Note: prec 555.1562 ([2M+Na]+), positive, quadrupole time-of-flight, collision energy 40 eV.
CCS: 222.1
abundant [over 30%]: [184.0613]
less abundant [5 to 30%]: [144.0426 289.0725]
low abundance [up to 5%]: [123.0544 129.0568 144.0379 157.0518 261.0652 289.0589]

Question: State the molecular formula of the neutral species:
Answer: C11H14N4O2S
Question: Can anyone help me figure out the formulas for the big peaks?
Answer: 289.0725 C11H14N4NaO2S+
Question: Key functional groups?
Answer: alcohol; methoxy; thioether; benzene ring
Question: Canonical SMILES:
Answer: COc1ccc(C)cc1-n1nnnc1SCCO
